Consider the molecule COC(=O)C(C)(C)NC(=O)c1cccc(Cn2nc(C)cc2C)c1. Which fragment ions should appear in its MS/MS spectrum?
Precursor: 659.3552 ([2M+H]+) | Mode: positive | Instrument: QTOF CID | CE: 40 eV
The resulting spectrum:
- big peaks [30-100%]: 330.182
- mid-size peaks [5-30%]: 213.101
